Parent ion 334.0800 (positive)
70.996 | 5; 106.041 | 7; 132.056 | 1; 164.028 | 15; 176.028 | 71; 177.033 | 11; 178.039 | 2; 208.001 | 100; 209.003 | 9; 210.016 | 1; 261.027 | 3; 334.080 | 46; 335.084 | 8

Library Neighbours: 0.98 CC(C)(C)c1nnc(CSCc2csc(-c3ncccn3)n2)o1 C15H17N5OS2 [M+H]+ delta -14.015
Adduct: [M+H]+
Formula: C14H15N5OS2
Groups: thioether, thiazole, pyrimidine
Smiles: CCc1nnc(C(C)SCc2csc(-c3ncccn3)n2)o1
Instrument: Bruker timsTOF Pro 2
Collision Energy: stepped 20/40/60 eV
